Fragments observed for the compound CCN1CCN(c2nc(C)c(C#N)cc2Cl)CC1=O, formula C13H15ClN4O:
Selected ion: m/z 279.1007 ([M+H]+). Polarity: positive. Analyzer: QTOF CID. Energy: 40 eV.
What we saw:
> 30 %: 208.0642, 194.0488
5–30 %: 193.0394, 192.0333, 180.0329, 168.0342, 167.0379, 158.0720, 151.0067
≤ 5 %: 153.0219, 131.0613, 123.9958, 72.0815
CCS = 161.1
